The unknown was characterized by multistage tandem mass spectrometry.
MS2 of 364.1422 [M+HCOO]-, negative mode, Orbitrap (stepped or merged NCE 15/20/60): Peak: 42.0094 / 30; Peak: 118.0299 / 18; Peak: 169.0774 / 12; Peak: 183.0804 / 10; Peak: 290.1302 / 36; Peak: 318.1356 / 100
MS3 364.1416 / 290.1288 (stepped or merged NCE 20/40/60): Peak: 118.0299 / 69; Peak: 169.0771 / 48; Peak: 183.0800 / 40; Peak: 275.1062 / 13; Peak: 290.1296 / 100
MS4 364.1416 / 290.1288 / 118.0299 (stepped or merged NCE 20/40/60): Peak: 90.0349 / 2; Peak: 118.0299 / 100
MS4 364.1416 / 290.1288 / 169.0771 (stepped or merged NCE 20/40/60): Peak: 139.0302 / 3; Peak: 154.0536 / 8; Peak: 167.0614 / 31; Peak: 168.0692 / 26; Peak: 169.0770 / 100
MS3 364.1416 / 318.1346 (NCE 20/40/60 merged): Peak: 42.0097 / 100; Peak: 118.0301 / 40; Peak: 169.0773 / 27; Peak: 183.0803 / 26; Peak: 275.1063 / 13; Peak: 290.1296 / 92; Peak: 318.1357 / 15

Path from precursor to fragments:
C19H18N5O3-, minus CH2O2 gives C18H16N5O-
Formula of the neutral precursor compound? C18H17N5O
What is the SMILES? COc1ccc(-n2nnnc2-c2c[nH]c3c(C)c(C)ccc23)cc1
So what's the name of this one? 3-[1-(4-methoxyphenyl)-1H-tetraazol-5-yl]-6,7-dimethyl-1H-indole
